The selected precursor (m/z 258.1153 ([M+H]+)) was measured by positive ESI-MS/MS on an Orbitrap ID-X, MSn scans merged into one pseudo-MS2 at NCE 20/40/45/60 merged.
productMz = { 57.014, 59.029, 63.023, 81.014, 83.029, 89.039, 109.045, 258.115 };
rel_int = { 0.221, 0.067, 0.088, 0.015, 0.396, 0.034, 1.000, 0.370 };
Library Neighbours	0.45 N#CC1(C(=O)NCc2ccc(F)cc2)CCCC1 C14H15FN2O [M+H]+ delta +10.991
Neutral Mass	257.1077
Formula	C13H12FN5
Class	Purines and purine derivatives
Groups	benzene ring, imidazole, pyrimidine, aryl fluoride
Smiles	CNc1ncnc2c1ncn2Cc1ccccc1F
